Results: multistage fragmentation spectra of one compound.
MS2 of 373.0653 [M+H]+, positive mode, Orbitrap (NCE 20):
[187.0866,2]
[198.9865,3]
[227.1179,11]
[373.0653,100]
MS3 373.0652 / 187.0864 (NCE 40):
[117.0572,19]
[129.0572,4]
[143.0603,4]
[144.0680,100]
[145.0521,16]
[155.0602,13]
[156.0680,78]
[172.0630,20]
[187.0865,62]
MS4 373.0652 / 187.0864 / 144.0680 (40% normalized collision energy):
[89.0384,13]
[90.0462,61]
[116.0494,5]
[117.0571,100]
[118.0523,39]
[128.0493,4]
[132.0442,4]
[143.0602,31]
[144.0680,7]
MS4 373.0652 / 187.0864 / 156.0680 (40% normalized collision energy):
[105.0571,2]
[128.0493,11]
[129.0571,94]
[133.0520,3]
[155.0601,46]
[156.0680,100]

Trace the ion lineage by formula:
C17H18BrN4O+, minus C6H7BrN2 gives C11H11N2O+, minus C2H3O gives C9H8N2+
C17H18BrN4O+, minus C6H7BrN2 gives C11H11N2O+, minus CH3O gives C10H8N2+
{"formula": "C17H17BrN4O", "smiles": "COc1ccc2nccc(N3CC(Cn4cc(Br)cn4)C3)c2c1", "name": "4-{3-[(4-bromo-1H-pyrazol-1-yl)methyl]azetidin-1-yl}-6-methoxyquinoline"}
